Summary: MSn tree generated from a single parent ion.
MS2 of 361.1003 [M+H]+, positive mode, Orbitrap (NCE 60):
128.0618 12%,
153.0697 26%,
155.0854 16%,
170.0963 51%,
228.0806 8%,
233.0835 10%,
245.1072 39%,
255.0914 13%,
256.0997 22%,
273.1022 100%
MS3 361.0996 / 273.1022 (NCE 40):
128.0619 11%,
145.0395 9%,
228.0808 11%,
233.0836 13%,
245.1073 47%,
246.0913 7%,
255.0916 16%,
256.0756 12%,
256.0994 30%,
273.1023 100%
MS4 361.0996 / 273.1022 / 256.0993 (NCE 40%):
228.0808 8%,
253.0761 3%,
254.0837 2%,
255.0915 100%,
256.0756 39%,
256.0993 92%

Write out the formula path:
C21H17N2O2S+, minus C3H4OS gives C18H13N2O+, minus HO gives C18H12N2+
Question: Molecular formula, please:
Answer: C21H16N2O2S
Question: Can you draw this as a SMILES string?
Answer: CC1SC2(C(=O)Nc3ccccc32)N(c2ccc3ccccc3c2)C1=O
